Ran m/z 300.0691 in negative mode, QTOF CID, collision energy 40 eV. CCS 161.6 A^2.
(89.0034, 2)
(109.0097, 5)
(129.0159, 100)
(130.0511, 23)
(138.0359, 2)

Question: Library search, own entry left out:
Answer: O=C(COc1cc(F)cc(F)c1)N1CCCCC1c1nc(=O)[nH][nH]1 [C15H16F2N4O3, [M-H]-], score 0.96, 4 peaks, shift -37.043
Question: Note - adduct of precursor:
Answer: [M-H]-
Question: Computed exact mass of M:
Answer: 301.0762
Question: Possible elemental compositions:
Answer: C17H8FN5 (0.0 ppm), C13H13F2NO5 (+0.7 ppm), C10H18Cl2FN3O2 (+1.2 ppm), C11H21ClFNOS2 (+8.8 ppm); 45 CHNOPSFCl formulas within 10 ppm
Question: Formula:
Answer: C13H13F2NO5
Question: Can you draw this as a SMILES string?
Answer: O=C(O)C1CN(C(=O)COc2ccc(F)cc2F)CCO1
Question: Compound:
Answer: 4-[2-(2,4-difluorophenoxy)acetyl]morpholine-2-carboxylic acid
